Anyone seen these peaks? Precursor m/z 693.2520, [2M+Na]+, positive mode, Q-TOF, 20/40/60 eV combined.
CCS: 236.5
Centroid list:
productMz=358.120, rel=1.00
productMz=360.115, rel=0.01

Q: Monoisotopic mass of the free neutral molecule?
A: 335.1304
Q: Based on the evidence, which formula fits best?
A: C16H21N3O3S
